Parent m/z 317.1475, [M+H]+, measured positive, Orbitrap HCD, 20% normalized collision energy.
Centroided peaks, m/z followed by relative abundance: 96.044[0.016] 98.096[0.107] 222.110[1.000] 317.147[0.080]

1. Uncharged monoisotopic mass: 316.1399
2. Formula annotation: C15H19F3N2O2
3. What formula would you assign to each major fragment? 222.110 C10H15F3NO+; 98.096 C6H12N+
4. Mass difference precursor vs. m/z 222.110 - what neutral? C5H5NO
5. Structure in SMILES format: C1C(COc2ccncc2)CCCN1C(=O)CCC(F)(F)F
